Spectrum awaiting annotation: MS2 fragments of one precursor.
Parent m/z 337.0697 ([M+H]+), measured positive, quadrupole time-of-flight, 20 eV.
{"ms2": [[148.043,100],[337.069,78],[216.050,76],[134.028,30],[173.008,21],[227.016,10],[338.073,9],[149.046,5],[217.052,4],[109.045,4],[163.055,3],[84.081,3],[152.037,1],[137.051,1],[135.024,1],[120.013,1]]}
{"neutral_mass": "336.0614", "precursor_ion": "C12H18FN2O4S2+", "fragments": "227.016 C5H11N2O4S2+, 216.050 C9H11FNO2S+, 173.008 C7H6FO2S+, 148.043 C5H10NO2S+, 134.028 C4H8NO2S+", "diagnostic_ions": "109.045 = fluorobenzyl", "formula": "C12H17FN2O4S2", "rdbe": "5", "groups": "sulfonamide, benzene ring, aryl fluoride", "name": "N-[2-(1,1-dioxo-1lambda6,2-thiazolidin-2-yl)ethyl]-2-fluoro-6-methylbenzene-1-sulfonamide", "smiles": "c1(F)cccc(C)c1S(=O)(=O)NCCN1CCCS1(=O)=O"}
